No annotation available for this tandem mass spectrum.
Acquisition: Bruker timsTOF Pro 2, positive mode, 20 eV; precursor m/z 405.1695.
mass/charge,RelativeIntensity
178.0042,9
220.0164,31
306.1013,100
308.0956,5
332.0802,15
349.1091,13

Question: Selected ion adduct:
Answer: [M+H]+
Question: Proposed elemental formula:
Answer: C20H25ClN4O3
Question: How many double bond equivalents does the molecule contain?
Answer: 10
Question: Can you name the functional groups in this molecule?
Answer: amide; urea; benzene ring; piperazine; aryl chloride
Question: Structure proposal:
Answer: C1CN(C(=O)NC(C)(C)C)CCN1C(=O)c1c(-c2ccccc2Cl)noc1C
